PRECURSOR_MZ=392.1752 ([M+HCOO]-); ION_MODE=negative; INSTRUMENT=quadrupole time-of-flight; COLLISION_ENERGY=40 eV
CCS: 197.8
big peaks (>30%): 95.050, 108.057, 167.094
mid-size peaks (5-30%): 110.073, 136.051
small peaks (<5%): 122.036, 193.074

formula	C17H22FN5O2
name	2-[3-({[(1S)-1-(4-fluoro-2-methylphenyl)ethyl]carbamoyl}amino)-5-methyl-1H-pyrazol-1-yl]-N-methylacetamide
smiles	c1c(NC(=O)NC(C)c2ccc(F)cc2C)nn(CC(=O)NC)c1C
